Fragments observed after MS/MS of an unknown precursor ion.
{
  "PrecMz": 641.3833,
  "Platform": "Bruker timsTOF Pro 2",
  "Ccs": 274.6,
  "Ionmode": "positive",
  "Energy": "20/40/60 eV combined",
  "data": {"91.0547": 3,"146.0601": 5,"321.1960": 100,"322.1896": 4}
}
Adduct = [2M+H]+
Neutral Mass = 320.1889
Precursor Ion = C42H49N4O2+
Fragments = 321.1960 C21H25N2O+; 146.0601 C9H8NO+
Diagnostic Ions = 91.0547 = benzyl/tropylium
Formula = C21H24N2O
Rdbe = 11
Groups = amide, secondary amine, benzene ring, piperidine
Smiles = O=C(c1ccc2c(c1)CNC2)N1CCC(Cc2ccccc2)CC1
